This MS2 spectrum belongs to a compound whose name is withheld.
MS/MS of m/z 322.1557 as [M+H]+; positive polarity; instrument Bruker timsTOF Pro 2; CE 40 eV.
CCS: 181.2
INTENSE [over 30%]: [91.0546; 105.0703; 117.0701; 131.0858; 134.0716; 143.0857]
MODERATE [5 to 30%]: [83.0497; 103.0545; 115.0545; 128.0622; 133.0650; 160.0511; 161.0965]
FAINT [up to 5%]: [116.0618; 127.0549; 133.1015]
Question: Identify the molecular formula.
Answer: C19H19N3O2
Question: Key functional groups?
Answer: amide, benzene ring, imidazole
Question: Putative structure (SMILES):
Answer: O=C(Nc1nc2ccccc2[nH]1)C1(c2ccccc2)CCOCC1
